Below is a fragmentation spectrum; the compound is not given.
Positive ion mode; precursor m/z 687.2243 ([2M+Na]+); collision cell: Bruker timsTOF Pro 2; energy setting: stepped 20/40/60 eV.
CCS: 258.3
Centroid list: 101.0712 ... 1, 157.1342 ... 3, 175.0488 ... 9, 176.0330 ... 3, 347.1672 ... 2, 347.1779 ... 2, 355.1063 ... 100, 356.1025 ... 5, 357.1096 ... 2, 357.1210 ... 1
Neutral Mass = 332.1172
Precursor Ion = C34H34F2N4NaO8+
Fragments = 355.1063 C17H17FN2NaO4+
Formula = C17H17FN2O4
Rdbe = 10
Groups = carboxylic acid, amide, benzene ring, aryl fluoride
Name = 3-[(5-cyclopropyl-1,2-oxazol-3-yl)formamido]-3-(3-fluorophenyl)butanoic acid
Smiles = CC(CC(=O)O)(NC(=O)c1cc(C2CC2)on1)c1cccc(F)c1
